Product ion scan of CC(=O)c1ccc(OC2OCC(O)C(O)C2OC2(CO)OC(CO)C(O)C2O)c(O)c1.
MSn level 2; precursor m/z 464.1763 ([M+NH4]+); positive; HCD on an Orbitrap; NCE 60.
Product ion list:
# below 5%
57.0333 [C3H5O+] 87.0440 [C4H7O2+] 97.0282 [C5H5O2+] 165.0544 [C9H9O3+]
# 5-30%
69.0332 [C4H5O+] 85.0282 [C4H5O2+]
# above 30% of base peak
43.0177 [C2H3O+] 153.0547 [C8H9O3+]
